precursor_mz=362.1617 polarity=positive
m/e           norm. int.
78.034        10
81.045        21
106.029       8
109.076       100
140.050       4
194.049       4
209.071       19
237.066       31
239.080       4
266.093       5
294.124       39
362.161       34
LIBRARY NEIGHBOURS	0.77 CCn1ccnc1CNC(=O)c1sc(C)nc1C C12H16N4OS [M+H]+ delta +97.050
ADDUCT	[M+H]+
NEUTRAL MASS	361.1539
FORMULA	C20H19N5O2
SMILES	Cc1noc2nc(-c3ccccc3)cc(C(=O)NCCCn3cccn3)c12
INSTRUMENT	Bruker timsTOF Pro 2
COLLISION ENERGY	stepped 20/40/60 eV
CCS	194.1
